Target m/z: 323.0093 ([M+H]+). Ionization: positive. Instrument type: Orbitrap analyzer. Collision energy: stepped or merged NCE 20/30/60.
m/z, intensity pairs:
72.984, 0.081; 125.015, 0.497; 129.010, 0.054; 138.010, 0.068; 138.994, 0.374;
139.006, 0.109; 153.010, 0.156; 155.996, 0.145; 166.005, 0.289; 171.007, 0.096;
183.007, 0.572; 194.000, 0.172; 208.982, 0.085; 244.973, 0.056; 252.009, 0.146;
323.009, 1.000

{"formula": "C13H8Cl2N4O2", "smiles": "O=C(Cn1nc2ccc(Cl)nn2c1=O)c1ccc(Cl)cc1"}
